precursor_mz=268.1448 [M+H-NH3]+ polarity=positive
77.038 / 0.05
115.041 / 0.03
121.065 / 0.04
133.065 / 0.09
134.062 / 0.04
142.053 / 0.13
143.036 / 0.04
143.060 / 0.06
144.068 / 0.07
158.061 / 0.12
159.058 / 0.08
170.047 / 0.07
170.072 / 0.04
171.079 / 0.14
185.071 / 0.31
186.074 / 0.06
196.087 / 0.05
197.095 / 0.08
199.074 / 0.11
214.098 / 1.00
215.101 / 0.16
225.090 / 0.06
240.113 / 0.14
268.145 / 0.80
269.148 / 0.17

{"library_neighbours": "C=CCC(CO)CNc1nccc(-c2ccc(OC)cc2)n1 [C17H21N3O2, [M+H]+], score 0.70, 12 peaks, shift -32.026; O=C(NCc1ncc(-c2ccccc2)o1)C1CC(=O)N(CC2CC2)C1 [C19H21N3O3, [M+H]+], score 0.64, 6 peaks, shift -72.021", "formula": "C16H20N4O", "precursor_ion": "C16H18N3O+", "fragments": "240.113 C14H14N3O+, 214.098 C12H12N3O+, 199.074 C11H9N3O+, 185.071 C11H9N2O+, 142.053 C9H6N2+", "neutral_losses": "C2H4 (ethylene) to 240.113", "rdbe": "9", "smiles": "COc1ccc(-c2ccnc(N3CCC(N)CC3)n2)cc1", "instrument": "Bruker timsTOF Pro 2", "collision_energy": "stepped 20/40/60 eV", "ccs": "163.0"}
